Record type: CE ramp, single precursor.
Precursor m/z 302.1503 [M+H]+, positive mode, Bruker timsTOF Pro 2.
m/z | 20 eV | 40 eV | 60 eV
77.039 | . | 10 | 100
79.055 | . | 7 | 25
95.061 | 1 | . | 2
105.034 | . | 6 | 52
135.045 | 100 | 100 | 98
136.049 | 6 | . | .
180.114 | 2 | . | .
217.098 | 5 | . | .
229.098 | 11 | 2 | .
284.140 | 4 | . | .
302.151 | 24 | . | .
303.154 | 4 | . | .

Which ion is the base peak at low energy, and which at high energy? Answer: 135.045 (C8H7O2+) and 77.039 (C6H5+), respectively.
Peak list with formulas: 229.098 C13H13N2O2+, 135.045 C8H7O2+, 105.034 C7H5O+, 79.055 C6H7+, 77.039 C6H5+. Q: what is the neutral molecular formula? C16H19N3O3. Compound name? (2S,3S)-N-[(1,3-dioxaindan-4-yl)methyl]-2-(1-methyl-1H-pyrazol-5-yl)oxolan-3-amine. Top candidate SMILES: Cn1nccc1C1OCCC1NCc1cccc2c1OCO2.
